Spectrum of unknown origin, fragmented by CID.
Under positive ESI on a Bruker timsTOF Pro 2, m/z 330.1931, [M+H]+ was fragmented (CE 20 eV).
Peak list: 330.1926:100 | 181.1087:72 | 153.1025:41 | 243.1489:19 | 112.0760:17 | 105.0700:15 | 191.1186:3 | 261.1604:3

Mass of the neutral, [M+H]+ basis: 330.1931 - 1.0073 = 329.1858 Da
10 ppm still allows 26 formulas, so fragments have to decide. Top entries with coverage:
C14H24FN5O3 -1.5 ppm, 100%
C17H23N5O2 +2.0 ppm, 100%
C12H24ClN9 +4.6 ppm, 100%
C12H21F2N9 -9.0 ppm, 100%
Product-ion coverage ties C17H23N5O2 with C12H24ClN9; formula assigned as C17H23N5O2 (+2.0 ppm, RDBE 9).
Key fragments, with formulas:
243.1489 C15H19N2O+, loss of C2H5N3O
181.1087 C8H13N4O+, loss of C9H11NO
153.1025 C8H13N2O+, loss of C9H11N3O
112.0760 C6H10NO+, loss of C11H14N4O
105.0700 C8H9+, loss of C9H15N5O2
Q: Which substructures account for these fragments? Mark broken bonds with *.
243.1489 *CC1(*)CCN(CC(=O)NCc2cccc(C)c2)C1
181.1087 *CN1CCC(O)(Cn2ccnn2)C1
112.0760 *CN1CCC(O)(C*)C1
105.0700 *Cc1cccc(C)c1
These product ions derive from Cc1cccc(CNC(=O)CN2CCC(O)(Cn3ccnn3)C2)c1, molecular formula C17H23N5O2.
